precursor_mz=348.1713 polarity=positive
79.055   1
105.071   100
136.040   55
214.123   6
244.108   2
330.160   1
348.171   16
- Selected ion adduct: [M+H]+
- Which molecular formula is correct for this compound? C21H21N3O2
- Identify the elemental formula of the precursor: C21H22N3O2+
- Peak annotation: 136.040 C7H6NO2+, 105.071 C8H9+
- Key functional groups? amide; aniline nitrogen; benzene ring; pyridine
- In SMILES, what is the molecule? c1ccc(NC(=O)c2ccc(=O)n(C)c2)c(NCc2ccccc2C)c1
- Which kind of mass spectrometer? Bruker timsTOF Pro 2
- Which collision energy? 20 eV
- Collision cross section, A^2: 184.6
